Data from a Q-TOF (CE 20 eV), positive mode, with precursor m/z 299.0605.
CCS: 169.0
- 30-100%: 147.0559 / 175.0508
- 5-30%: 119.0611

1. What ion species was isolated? [M+H]+
2. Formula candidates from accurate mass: C14H10N4O2S (+2.6 ppm), C6H14F3N2O6P (-3.1 ppm), C11H9ClF2N6 (-4.4 ppm), C9H11ClN8S (+5.5 ppm), C8H15ClN4O4S (+10.0 ppm); 63 CHNOPSFCl formulas within 10 ppm
3. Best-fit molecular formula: C14H10N4O2S
4. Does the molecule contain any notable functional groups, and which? nitrile, pyridine, thiophene
5. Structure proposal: c1(C)ccn(Cc2nc(-c3ccsc3)no2)c(=O)c1C#N
6. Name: 4-methyl-2-oxo-1-{[3-(thiophen-3-yl)-1,2,4-oxadiazol-5-yl]methyl}-1,2-dihydropyridine-3-carbonitrile
